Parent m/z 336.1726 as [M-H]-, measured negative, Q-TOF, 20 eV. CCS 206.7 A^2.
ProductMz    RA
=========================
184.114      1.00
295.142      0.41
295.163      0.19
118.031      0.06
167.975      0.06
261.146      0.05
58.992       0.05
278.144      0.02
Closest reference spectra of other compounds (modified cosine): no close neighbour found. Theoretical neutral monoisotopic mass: 337.1790. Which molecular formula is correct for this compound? C20H23N3O2. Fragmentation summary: 184.114 C13H14N-. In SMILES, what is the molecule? CCc1onc(C)c1NC(=O)N1C2C=C(c3ccccc3)CC1CC2.
